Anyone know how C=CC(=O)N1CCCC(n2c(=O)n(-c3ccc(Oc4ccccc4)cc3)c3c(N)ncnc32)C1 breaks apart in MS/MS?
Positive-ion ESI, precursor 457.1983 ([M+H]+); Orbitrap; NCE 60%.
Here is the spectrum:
mass=55.0179;height=10(C3H3O+) mass=56.0495;height=4(C3H6N+) mass=84.0445;height=3(C4H6NO+) mass=84.0807;height=100(C5H10N+) mass=138.0914;height=48(C8H12NO+) mass=150.0412;height=7(C5H4N5O+) mass=226.0728;height=4(C11H8N5O+) mass=227.0806;height=7 mass=320.1146;height=10(C17H14N5O2+)
